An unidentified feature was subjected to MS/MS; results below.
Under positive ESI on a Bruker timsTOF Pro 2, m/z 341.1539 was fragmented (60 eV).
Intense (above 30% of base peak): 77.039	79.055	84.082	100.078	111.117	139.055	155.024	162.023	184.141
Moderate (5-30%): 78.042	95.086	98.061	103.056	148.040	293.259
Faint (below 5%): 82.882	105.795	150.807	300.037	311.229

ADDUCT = [M+H]+
FORMULA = C16H24N2O4S
SMILES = C1CS(=O)(=O)CCN1C(=O)NCc1cccc(COC(C)C)c1
